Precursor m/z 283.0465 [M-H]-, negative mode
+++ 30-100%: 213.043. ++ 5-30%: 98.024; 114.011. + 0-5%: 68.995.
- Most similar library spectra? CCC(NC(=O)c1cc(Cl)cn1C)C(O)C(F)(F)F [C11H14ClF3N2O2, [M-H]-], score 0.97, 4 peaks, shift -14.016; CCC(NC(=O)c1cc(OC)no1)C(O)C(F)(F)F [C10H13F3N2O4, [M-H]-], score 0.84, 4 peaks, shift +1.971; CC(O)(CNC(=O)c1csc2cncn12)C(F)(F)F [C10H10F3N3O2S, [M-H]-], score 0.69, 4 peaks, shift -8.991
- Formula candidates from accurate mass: C9H12F3N2O3P (0.0 ppm), C10H12ClF3N2O2 (-0.6 ppm), C10H18Cl2N2OS (+7.3 ppm), C9H15F2N2O2PS (-7.8 ppm); 45 CHNOPSFCl formulas within 10 ppm
- Provide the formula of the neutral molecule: C10H12ClF3N2O2
- What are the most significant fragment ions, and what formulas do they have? 213.043 C9H10ClN2O2-; 114.011 C5H5ClN-; 98.024 C4H4NO2-
- m/z 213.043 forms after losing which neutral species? CHF3
- SMILES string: N(CC(C)(O)C(F)(F)F)C(=O)c1cc(Cl)cn1C
- Instrument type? Bruker timsTOF Pro 2
- Collision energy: 20/40/60 eV combined
- Collision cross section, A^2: 176.7
